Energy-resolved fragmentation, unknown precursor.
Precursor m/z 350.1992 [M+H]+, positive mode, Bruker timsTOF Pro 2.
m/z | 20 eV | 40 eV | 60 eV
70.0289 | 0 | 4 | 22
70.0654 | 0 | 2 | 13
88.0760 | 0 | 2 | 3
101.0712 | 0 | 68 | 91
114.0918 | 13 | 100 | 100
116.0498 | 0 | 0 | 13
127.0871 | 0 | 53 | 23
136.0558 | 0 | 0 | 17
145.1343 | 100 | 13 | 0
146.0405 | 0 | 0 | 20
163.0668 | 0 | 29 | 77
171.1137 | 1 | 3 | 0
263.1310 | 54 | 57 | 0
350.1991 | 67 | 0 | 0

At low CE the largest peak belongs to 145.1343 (C7H17N2O+); by high CE, 114.0918 (C6H12NO+) is largest.
{"formula": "C17H24FN5O2", "smiles": "CN(CCN1CCOCC1)C(=O)NCCNc1cccc(F)c1C#N"}
